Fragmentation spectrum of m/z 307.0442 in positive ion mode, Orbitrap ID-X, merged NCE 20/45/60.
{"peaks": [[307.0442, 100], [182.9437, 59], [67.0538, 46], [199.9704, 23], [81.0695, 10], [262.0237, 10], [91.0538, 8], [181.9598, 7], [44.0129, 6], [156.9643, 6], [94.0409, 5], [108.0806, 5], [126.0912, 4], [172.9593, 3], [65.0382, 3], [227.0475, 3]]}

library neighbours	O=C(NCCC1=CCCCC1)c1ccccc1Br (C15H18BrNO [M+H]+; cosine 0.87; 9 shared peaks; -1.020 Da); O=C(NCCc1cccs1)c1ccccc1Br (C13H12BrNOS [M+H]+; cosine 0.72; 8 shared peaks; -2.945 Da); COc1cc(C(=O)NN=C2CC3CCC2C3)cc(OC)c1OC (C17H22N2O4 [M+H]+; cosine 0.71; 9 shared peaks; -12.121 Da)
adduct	[M+H]+
formula	C14H15BrN2O
fragments	199.9704 C7H7BrNO+; 182.9437 C7H4BrO+; 91.0538 C7H7+; 81.0695 C6H9+; 67.0538 C5H7+
smiles	O=C(NN=C1CC2CCC1C2)c1ccccc1Br
